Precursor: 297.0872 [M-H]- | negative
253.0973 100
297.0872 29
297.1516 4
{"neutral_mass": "298.0954", "formula": "C16H14N2O4", "fragments": "253.0973 C15H13N2O2-", "neutral_losses": "CO2 (carbon dioxide) to 253.0973", "name": "amlexanox", "smiles": "CC(C)c1ccc2oc3nc(N)c(C(=O)O)cc3c(=O)c2c1", "instrument": "Orbitrap ID-X", "collision_energy": "20% (normalized)"}
